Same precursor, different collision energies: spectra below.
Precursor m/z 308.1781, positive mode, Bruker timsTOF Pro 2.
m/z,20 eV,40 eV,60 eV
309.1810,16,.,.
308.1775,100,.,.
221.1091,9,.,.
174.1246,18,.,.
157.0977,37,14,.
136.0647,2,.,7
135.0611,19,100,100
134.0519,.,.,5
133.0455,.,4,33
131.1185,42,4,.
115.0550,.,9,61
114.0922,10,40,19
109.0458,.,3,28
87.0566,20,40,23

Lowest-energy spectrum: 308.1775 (C16H23FN3O2+) on top. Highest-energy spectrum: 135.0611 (C9H8F+) on top.
adduct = [M+H]+
fragments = 174.1246 C7H16N3O2+; 157.0977 C7H13N2O2+; 135.0611 C9H8F+; 133.0455 C9H6F+; 131.1185 C6H15N2O+; 114.0922 C6H12NO+; 109.0458 C7H6F+; 87.0566 C3H7N2O+
formula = C16H22FN3O2
smiles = O=C(NCCN1CCOCC1)NC1CCc2cc(F)ccc21
name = 3-(5-fluoro-2,3-dihydro-1H-inden-1-yl)-1-[2-(morpholin-4-yl)ethyl]urea
